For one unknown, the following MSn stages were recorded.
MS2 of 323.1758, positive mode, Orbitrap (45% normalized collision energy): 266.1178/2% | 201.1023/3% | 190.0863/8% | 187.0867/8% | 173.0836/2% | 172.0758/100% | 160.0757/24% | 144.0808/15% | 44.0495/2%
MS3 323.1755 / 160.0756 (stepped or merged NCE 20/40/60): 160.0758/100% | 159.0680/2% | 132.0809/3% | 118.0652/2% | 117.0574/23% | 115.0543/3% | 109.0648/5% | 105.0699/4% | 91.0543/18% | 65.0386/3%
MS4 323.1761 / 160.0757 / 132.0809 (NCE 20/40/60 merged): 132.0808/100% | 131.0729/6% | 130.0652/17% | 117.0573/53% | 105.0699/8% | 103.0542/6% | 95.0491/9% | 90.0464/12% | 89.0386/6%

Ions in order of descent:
C20H23N2O2+, minus C10H13NO gives C10H10NO+, minus CO gives C9H10N+
What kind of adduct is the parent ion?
[M+H]+
Provide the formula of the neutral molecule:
C20H22N2O2
SMILES:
[nH]1c(CNCCCOc2ccccc2)cc(=O)c2cc(C)ccc12
